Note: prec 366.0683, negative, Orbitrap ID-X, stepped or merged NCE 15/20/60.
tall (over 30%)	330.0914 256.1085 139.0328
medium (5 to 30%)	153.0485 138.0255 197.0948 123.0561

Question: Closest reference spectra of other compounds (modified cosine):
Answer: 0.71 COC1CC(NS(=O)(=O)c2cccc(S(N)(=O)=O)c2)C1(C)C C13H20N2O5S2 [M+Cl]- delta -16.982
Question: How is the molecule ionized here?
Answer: [M+Cl]-
Question: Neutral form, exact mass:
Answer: 331.0991
Question: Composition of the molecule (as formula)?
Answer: C16H17N3O3S
Question: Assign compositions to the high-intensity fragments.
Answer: 330.0914 C16H16N3O3S-; 153.0485 C7H9N2S-; 138.0255 C6H6N2S-
Question: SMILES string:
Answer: COC(=O)c1cccc(NC(=O)CSc2cc(C)nc(C)n2)c1
